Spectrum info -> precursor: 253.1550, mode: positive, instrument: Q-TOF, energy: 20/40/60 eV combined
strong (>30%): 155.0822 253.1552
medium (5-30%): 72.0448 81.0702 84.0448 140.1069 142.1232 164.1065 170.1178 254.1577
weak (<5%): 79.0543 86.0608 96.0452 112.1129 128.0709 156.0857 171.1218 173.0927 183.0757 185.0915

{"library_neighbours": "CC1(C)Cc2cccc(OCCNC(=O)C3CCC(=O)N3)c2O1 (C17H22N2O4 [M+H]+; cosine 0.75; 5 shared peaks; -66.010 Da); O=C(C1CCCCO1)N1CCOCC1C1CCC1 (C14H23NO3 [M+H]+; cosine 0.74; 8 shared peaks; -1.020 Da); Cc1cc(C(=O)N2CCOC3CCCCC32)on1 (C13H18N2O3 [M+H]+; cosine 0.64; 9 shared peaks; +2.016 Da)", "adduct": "[M+H]+", "neutral_mass": "252.1474", "candidate_formulas": "C13H20N2O3 (+1.3 ppm), C11H22F2N2S (+2.2 ppm), C8H21ClN6O (+4.7 ppm), C11H25O4P (-5.2 ppm), C12H25ClO3 (-5.9 ppm); 10 CHNOPSFCl formulas within 10 ppm", "formula": "C13H20N2O3", "smiles": "CC1(C2CC2)COCCN1C(=O)C1CCC(=O)N1"}
